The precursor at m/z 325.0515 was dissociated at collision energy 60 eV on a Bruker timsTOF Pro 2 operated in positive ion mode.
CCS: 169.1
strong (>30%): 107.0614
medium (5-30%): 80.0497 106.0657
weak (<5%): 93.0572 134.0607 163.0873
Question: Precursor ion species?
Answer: [M+H]+
Question: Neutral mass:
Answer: 324.0432
Question: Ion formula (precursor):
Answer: C15H15Cl2N2O2+
Question: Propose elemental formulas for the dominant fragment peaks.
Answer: 80.0497 C5H6N+
Question: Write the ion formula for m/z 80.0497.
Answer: C5H6N+
Question: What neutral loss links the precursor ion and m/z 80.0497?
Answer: C10H9Cl2NO2
Question: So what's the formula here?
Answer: C15H14Cl2N2O2
Question: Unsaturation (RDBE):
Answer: 9
Question: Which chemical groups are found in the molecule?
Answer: amide; benzene ring; pyridine; aryl chloride
Question: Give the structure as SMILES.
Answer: CC(Oc1ccc(Cl)cc1Cl)C(=O)NCc1cccnc1
